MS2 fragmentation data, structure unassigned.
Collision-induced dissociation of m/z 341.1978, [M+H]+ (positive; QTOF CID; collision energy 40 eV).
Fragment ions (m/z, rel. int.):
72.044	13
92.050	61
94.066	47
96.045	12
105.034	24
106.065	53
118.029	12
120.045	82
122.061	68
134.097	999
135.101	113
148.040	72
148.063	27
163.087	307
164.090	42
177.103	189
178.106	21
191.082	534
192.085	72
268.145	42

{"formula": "C19H24N4O2", "smiles": "Cc1cccnc1CCCNC(=O)c1ccc(C(=O)N(C)C)nc1C", "name": "N2,N2,6-trimethyl-N5-[3-(3-methylpyridin-2-yl)propyl]pyridine-2,5-dicarboxamide"}
